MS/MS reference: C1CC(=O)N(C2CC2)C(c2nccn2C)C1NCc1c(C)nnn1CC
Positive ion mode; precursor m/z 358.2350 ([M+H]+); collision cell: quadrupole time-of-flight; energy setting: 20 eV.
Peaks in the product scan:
83.0608 = 30.6 C4H7N2+
96.0800 = 29.0 C6H10N+
108.0812 = 34.1 C7H10N+
124.0865 = 31.2 C6H10N3+
147.0918 = 40.3 C9H11N2+
163.0871 = 21.0 C9H11N2O+
177.1023 = 20.7 C10H13N2O+
178.0987 = 30.9 C9H12N3O+
179.1179 = 22.3
188.1186 = 83.7 C11H14N3+
190.1343 = 73.6 C11H16N3+
191.1212 = 33.9
218.1305 = 28.3 C12H16N3O+
245.1397 = 18.4 C13H17N4O+
247.1558 = 36.7 C13H19N4O+
248.1740 = 26.7
255.1609 = 35.8
273.1713 = 100.0
330.2292 = 38.8
358.2356 = 60.5 C18H28N7O+
